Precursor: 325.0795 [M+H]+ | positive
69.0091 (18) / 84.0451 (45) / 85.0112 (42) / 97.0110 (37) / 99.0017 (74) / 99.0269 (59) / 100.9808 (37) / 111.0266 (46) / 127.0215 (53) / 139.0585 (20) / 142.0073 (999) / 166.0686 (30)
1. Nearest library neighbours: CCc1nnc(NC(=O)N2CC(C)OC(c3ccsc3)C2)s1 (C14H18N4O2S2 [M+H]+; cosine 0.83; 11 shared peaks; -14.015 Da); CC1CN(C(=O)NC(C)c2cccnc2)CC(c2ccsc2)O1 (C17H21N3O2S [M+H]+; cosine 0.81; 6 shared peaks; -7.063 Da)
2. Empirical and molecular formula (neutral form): C13H16N4O2S2
3. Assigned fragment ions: 142.0073 C4H4N3OS+; 127.0215 C6H7OS+; 111.0266 C6H7S+; 99.0269 C5H7S+; 99.0017 C3H3N2S+
4. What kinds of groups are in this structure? urea, morpholine, thiophene
5. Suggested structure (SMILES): Cc1nnc(NC(=O)N2CC(C)OC(c3ccsc3)C2)s1
6. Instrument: Bruker timsTOF Pro 2
7. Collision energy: 40 eV
8. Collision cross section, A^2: 180.7
